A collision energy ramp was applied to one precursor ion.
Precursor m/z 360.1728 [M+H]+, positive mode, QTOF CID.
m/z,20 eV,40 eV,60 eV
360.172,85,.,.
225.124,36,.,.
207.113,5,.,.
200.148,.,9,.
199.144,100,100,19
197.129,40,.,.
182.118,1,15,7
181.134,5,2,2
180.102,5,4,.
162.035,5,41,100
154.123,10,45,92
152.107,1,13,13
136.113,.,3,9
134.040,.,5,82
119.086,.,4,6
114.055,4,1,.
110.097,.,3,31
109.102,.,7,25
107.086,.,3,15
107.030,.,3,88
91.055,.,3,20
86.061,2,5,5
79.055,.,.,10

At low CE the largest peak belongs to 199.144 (C10H19N2O2+); by high CE, 162.035 (C9H5FNO+) is largest.
{"fragments": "225.124 C11H17N2O3+; 199.144 C10H19N2O2+; 197.129 C10H17N2O2+; 182.118 C10H16NO2+; 162.035 C9H5FNO+; 154.123 C9H16NO+; 152.107 C9H14NO+; 134.040 C8H5FN+", "formula": "C19H22FN3O3", "smiles": "NC(=O)C1CCC(C2CCN(C(=O)c3cc4c(F)cccc4[nH]3)CC2)O1"}
